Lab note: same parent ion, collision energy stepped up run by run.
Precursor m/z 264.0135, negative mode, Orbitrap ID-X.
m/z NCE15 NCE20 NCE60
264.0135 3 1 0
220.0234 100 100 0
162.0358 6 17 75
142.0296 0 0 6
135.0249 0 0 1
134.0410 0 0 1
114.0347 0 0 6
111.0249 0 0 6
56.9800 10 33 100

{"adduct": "[M-H]-", "formula": "C12H8FNO3S", "smiles": "O=C(O)c1cnc(C=Cc2ccc(O)c(F)c2)s1", "name": "2-[2-(3-fluoro-4-hydroxyphenyl)ethenyl]-1,3-thiazole-5-carboxylic acid"}
